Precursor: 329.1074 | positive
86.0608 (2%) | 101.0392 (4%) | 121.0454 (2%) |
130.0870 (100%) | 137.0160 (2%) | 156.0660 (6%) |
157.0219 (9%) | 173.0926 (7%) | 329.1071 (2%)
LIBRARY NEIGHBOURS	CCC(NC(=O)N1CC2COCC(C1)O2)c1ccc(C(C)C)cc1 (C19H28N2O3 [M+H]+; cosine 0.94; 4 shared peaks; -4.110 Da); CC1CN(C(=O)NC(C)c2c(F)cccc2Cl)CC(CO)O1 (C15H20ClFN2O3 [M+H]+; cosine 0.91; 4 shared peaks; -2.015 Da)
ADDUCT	[M+H]+
NEUTRAL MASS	328.0990
FORMULA	C15H18ClFN2O3
PRECURSOR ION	C15H19ClFN2O3+
FRAGMENTS	173.0926 C7H13N2O3+, 157.0219 C8H7ClF+, 156.0660 C7H10NO3+, 130.0870 C6H12NO2+
SMILES	CC(NC(=O)N1CC2COCC(C1)O2)c1ccc(F)cc1Cl
INSTRUMENT	Bruker timsTOF Pro 2
COLLISION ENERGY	stepped 20/40/60 eV
CCS	170.3
